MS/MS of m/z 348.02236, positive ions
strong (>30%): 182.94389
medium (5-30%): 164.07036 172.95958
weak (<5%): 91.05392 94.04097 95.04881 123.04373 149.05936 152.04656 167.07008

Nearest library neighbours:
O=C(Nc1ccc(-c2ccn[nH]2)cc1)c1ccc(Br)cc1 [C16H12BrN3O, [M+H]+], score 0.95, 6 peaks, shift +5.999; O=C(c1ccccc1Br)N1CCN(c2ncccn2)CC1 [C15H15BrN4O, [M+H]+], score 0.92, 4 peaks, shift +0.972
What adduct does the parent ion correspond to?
[M+H]+
Molecular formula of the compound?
C16H14BrNO3
Peak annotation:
182.94389 C7H4BrO+; 164.07036 C9H10NO2+; 123.04373 C7H7O2+
In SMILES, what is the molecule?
C1COc2c(C)cc(NC(=O)c3ccc(Br)cc3)cc2O1
Putative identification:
4-bromo-N-(8-methyl-2,3-dihydro-1,4-benzodioxin-6-yl)benzamide
Instrument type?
Orbitrap ID-X
CE:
60% (normalized)
